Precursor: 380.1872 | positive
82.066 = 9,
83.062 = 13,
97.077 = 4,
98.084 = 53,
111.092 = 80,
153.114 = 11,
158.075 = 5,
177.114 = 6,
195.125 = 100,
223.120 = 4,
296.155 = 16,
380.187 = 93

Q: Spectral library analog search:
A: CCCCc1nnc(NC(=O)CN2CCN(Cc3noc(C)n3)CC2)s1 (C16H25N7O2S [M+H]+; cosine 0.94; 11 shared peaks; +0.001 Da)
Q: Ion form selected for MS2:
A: [M+H]+
Q: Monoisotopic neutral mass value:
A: 379.1790
Q: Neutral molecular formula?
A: C16H25N7O2S
Q: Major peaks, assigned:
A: 195.125 C9H15N4O+, 111.092 C6H11N2+, 98.084 C5H10N2+
Q: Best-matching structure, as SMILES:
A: Cc1nc(CN2CCN(CC(=O)Nc3nnc(C(C)(C)C)s3)CC2)no1
Q: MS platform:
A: Bruker timsTOF Pro 2
Q: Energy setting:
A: 20/40/60 eV combined
Q: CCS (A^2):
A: 202.0
